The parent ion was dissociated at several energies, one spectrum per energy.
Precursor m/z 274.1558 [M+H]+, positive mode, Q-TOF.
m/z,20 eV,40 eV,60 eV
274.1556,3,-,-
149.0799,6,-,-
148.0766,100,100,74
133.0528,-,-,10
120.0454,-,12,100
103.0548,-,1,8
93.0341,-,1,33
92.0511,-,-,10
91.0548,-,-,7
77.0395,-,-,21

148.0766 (C9H10NO+) dominates at low energy and 120.0454 (C7H6NO+) at high energy.
1. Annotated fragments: 148.0766 C9H10NO+; 120.0454 C7H6NO+; 93.0341 C6H5O+; 92.0511 C6H6N+; 77.0395 C6H5+
2. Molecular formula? C15H19N3O2
3. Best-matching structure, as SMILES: CC(C)(C)c1nnc(CN2CCOc3ccccc32)o1
